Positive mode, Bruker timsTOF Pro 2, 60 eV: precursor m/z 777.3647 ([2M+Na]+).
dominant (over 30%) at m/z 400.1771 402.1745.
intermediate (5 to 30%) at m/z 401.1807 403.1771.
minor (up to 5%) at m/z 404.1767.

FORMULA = C20H28ClN3O2
